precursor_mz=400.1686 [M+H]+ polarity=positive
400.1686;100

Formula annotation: C21H25N3O3S. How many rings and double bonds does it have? 11. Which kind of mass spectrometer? Orbitrap ID-X. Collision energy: 20% (normalized).
